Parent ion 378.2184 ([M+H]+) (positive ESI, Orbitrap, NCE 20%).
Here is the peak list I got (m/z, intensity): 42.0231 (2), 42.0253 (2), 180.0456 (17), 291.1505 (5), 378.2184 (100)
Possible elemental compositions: C17H32ClF4NO (+0.7 ppm), C20H28FN3O3 (-0.9 ppm), C11H30F2N7O3P (-1.2 ppm), C17H29F2N3O4 (-3.9 ppm); 23 CHNOPSFCl formulas within 5 ppm. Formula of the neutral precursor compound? C20H28FN3O3. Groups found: amide, tertiary amine, benzene ring, piperidine, morpholine, aryl fluoride. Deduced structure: CC(=O)Nc1cc(C(=O)N2CCC(CCN3CCOCC3)CC2)ccc1F.
